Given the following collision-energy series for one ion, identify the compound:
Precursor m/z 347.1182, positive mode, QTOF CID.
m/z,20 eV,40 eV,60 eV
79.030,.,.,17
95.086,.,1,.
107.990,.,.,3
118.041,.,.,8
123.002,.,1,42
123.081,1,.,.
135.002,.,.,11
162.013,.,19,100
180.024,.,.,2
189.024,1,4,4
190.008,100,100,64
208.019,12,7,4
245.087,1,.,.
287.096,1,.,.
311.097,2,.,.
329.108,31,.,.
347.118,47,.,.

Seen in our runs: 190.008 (C8H4N3OS+) tops the low-energy scan, 162.013 (C7H4N3S+) tops the high-energy scan.
adduct	[M+H]+
fragments	329.108 C16H17N4O2S+, 190.008 C8H4N3OS+, 162.013 C7H4N3S+, 135.002 C6H3N2S+, 123.002 C5H3N2S+, 79.030 C4H3N2+
formula	C16H18N4O3S
smiles	O=C(O)CCC1CCCCN1C(=O)c1csc(-c2ncccn2)n1
